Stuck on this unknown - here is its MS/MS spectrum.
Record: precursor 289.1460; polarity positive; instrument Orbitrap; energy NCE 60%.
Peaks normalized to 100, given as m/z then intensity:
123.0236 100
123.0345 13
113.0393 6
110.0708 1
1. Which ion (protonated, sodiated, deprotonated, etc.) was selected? [M+H]+
2. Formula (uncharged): C15H17FN4O
3. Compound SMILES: Cn1ccnc1N1CCN(C(=O)c2ccc(F)cc2)CC1
